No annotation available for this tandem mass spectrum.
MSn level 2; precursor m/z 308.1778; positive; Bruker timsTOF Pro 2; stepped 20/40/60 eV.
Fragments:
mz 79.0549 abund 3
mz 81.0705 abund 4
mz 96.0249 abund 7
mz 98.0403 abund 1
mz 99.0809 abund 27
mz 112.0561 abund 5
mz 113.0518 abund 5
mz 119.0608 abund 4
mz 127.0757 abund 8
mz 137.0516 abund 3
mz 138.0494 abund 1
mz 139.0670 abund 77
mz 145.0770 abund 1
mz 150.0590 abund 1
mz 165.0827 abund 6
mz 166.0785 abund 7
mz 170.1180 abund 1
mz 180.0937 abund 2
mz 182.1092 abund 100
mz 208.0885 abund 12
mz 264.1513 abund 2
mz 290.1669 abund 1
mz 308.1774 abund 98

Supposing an [M+H]+ ion, M works out to 308.1778 - 1.0073 = 307.1705 Da.
The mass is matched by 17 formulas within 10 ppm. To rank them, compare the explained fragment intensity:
C16H22FN3O2 +3.0 ppm, 100%
C11H25N5O3S +8.8 ppm, 94%
C17H26NO2P +1.3 ppm, 93%
For C16H22FN3O2, m/z 113.0518 corresponds to C5H6FN2+; C11H25N5O3S offers no such fragment.
Since C16H22FN3O2 explains more fragment intensity than any rival, it was chosen (+3.0 ppm, RDBE 7).
Which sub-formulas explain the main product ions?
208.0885 C10H11FN3O+, loss of C6H12O
182.1092 C9H13FN3+, loss of C7H10O2
166.0785 C8H9FN3+, loss of C8H14O2
139.0670 C7H8FN2+, loss of C9H15NO2
127.0757 C7H11O2+, loss of C9H12FN3
99.0809 C6H11O+, loss of C10H12FN3O
96.0249 C5H3FN+, loss of C11H20N2O2
Answer: C16H22FN3O2, c1ccnc(N2CCN(C(=O)C3CCCOC3C)CC2)c1F
